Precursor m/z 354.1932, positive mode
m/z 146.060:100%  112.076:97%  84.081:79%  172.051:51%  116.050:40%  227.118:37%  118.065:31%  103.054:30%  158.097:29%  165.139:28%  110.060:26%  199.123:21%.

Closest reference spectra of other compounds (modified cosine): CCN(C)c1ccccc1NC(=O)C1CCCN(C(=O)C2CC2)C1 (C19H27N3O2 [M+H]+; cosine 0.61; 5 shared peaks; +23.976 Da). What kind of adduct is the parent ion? [M+H]+. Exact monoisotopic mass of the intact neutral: 353.1852. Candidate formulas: C19H23N5O2 (+2.1 ppm), C17H28N3O3P (-2.6 ppm), C16H27ClF3N3 (+3.9 ppm), C14H29FN3O4P (-5.8 ppm), C14H21F2N9 (-8.1 ppm); 34 CHNOPSFCl formulas within 10 ppm. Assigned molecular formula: C19H23N5O2. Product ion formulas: 172.051 C9H6N3O+, 165.139 C10H17N2+, 118.065 C8H8N+, 112.076 C6H10NO+, 84.081 C5H10N+. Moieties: amide; benzene ring; piperidine. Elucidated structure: O=C(NCC1CC1)C1CCCN(C(=O)c2nn[nH]c2-c2ccccc2)C1. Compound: N-(cyclopropylmethyl)-1-(5-phenyl-1H-1,2,3-triazole-4-carbonyl)piperidine-3-carboxamide. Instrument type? Bruker timsTOF Pro 2. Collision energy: 40 eV. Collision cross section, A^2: 190.5.
